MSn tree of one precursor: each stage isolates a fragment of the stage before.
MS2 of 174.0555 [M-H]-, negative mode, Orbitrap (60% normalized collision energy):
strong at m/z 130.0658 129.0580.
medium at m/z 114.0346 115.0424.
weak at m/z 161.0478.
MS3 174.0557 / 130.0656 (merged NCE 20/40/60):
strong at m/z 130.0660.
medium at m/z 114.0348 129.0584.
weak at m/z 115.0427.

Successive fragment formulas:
C10H8NO2-, minus CO2 gives C9H8N-
{"formula": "C10H9NO2", "smiles": "Cc1cccc2cc(C(=O)O)[nH]c12"}
